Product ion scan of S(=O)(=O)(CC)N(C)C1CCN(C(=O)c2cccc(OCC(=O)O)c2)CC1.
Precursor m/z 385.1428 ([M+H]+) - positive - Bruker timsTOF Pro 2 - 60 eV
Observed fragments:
65.039 ... 8 C5H5+;
77.039 ... 26 C6H5+;
81.034 ... 15 C5H5O+;
92.026 ... 21 C6H4O+;
93.033 ... 35 C6H5O+;
95.049 ... 10 C6H7O+;
105.034 ... 25 C7H5O+;
109.028 ... 64;
121.029 ... 24 C7H5O2+;
133.028 ... 8 C8H5O2+;
151.039 ... 74 C8H7O3+;
179.034 ... 100 C9H7O4+
